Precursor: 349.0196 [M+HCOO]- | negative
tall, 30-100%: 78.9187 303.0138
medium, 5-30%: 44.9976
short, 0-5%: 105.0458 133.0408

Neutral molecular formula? C14H13BrN2O. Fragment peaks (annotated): 303.0138 C14H12BrN2O-, 78.9187 Br-. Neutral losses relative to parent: CH2O2 (formic acid from the adduct) to 303.0138. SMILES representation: Cc1ccc(C(=O)NCc2cccnc2)cc1Br. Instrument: Orbitrap ID-X, MSn scans merged into one pseudo-MS2. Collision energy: stepped or merged NCE 15/20/40/60.
